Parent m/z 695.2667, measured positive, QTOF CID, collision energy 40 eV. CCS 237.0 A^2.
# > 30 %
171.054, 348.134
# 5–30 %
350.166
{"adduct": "[2M+H]+", "neutral_mass": "347.1304", "formula": "C17H21N3O3S"}
